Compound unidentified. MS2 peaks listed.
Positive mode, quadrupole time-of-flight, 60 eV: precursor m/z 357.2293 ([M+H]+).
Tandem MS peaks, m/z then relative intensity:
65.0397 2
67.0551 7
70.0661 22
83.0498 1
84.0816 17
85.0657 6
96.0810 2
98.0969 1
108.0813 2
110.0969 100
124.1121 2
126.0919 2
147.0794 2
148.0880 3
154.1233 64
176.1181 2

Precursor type [M+H]+; M(neutral) = 357.2293 - 1.0073 = 356.2220 Da.
Taking C20H28N4O2 from the 35 candidates at 10 ppm (+2.2 ppm error, RDBE 9).
Top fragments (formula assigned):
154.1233 C9H16NO+, loss of C11H13N3O
110.0969 C7H12N+, loss of C13H17N3O2
85.0657 C5H9O+, loss of C15H20N4O
84.0816 C5H10N+, loss of C15H19N3O2
70.0661 C4H8N+, loss of C16H21N3O2; pyrrolinium (proline/pyrrolidine immonium)
67.0551 C5H7+, loss of C15H22N4O2
Fragment-to-structure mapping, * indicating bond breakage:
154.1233 *C1CCCN1C1CCOCC1
85.0657 *C1CCOCC1
70.0661 *C1CCCN1*
ID: n1c(NC(=O)C2CCCN2C2CCOCC2)n(CC)c2ccc(C)cc12  FORMULA: C20H28N4O2
